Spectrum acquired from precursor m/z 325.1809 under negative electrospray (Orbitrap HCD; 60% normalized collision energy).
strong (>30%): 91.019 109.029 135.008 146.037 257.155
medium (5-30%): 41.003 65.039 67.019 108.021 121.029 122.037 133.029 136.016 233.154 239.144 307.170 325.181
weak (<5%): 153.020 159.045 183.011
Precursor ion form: [M-H]-
From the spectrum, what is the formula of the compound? C21H26O3
Assigned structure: O=C(CCCCCCCCc1ccccc1)c1c(O)cccc1O
What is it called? Malabaricone a
